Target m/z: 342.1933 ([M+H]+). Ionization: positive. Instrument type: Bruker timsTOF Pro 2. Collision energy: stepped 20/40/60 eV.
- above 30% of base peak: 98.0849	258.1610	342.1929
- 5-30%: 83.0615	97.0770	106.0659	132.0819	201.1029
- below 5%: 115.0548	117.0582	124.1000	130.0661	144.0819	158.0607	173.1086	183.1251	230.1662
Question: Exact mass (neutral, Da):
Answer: 341.1852
Question: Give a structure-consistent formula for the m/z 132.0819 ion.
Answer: C9H10N+
Question: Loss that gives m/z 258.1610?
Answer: C3H4N2O
Question: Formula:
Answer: C18H23N5O2
Question: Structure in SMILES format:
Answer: Cc1nc(CN2CCN(C3CCc4ccccc4NC3=O)CC2)no1
